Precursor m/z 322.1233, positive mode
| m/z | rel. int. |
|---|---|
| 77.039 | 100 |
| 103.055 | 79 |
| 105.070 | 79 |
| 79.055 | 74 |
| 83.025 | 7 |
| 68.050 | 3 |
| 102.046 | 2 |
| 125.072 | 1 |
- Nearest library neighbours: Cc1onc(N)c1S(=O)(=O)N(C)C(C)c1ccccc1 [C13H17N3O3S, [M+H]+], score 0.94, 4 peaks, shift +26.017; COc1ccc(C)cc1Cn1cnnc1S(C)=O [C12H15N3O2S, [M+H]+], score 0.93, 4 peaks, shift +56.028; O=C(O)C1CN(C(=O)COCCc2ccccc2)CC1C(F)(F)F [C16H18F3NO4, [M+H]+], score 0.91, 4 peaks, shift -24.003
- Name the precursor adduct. [M+H]+
- what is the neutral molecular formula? C15H19N3O3S
- SMILES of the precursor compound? CCc1ccccc1S(=O)(=O)N1CCC(c2nc(C)no2)C1
- Which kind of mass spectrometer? Bruker timsTOF Pro 2
- CE: 60 eV
- CCS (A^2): 169.7
